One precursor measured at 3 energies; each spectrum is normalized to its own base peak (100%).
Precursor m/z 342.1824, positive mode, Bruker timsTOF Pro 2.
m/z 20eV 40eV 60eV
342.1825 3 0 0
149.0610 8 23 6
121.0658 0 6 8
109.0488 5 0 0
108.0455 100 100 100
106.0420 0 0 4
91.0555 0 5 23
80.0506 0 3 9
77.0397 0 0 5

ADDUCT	[M+H]+
FRAGMENTS	149.0610 C9H9O2+, 108.0455 C6H6NO+, 91.0555 C7H7+
FORMULA	C19H23N3O3
SMILES	COc1cc(C(=O)N2CCN(C(=O)c3ccn(C)c3)CC2)ccc1C
